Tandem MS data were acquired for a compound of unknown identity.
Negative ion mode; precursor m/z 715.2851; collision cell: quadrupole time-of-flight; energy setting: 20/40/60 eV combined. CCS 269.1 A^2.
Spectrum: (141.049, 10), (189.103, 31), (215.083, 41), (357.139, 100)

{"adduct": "[2M-H]-", "neutral_mass": "358.1463", "precursor_ion": "C36H43N8O4S2-", "fragments": "357.139 C18H21N4O2S-, 215.083 C12H11N2O2-, 189.103 C11H13N2O-, 141.049 C6H9N2S-", "formula": "C18H22N4O2S", "rdbe": "10", "groups": "alcohol, urea, benzene ring, indole, thiazole", "smiles": "CCc1nc(NC(=O)NC(CO)Cc2c[nH]c3ccccc23)sc1C"}
